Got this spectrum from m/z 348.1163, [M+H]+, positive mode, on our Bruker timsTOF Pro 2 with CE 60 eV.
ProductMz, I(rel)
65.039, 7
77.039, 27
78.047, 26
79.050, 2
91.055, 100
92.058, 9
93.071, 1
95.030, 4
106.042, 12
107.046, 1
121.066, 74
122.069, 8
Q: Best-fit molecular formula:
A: C17H15F2N3O3
Q: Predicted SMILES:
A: COc1cccc(CNc2nnc(-c3cccc(OC(F)F)c3)o2)c1
